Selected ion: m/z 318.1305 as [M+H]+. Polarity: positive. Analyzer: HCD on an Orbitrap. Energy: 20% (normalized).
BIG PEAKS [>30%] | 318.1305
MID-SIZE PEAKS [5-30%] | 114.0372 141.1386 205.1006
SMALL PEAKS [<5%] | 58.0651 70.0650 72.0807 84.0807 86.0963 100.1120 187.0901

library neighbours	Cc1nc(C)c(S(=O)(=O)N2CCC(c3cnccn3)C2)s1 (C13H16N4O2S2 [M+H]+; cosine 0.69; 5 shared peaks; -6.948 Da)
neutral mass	317.1232
formula	C13H23N3O2S2
fragments	205.1006 C8H17N2O2S+; 141.1386 C8H17N2+; 114.0372 C5H8NS+; 100.1120 C6H14N+; 70.0650 C4H8N+
smiles	CCC1CN(C)CCCN1S(=O)(=O)c1nc(C)c(C)s1
